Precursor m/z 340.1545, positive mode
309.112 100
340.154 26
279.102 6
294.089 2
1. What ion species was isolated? [M+H]+
2. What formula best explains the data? C20H21NO4
3. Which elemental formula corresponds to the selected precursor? C20H22NO4+
4. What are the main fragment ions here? 309.112 C19H17O4+, 279.102 C18H15O3+
5. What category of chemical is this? Alkaloids and derivatives > Aporphines
6. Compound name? Crebanine
7. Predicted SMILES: COc1ccc2c(c1OC)CC1c3c(cc4c(c3-2)OCO4)CCN1C
8. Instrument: Orbitrap ID-X
9. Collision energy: 20% (normalized)
